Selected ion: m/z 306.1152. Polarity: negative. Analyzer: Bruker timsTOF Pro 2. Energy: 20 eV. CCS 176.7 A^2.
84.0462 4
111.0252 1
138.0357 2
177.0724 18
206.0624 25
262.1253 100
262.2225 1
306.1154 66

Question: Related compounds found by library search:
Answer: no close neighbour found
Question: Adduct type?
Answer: [M-H]-
Question: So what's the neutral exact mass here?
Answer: 307.1220
Question: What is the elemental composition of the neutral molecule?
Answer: C16H18FNO4
Question: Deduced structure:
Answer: CC1(C)CC(NC(=O)C2(C(=O)O)CC2)c2ccc(F)cc2O1
